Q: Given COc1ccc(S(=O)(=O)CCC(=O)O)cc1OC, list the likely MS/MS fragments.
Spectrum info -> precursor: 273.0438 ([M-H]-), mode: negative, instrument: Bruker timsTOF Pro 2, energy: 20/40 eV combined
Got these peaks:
107.015 4
122.039 15 C7H6O2-
137.061 9 C8H9O2-
137.063 4
186.000 7 C7H6O4S-
201.022 100 C8H9O4S-
